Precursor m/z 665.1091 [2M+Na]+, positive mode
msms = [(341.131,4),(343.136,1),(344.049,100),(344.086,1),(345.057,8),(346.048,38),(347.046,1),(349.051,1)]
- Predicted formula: C16H16ClNO2S
- Instrument: Bruker timsTOF Pro 2
- CE: 40 eV
- CCS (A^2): 251.4
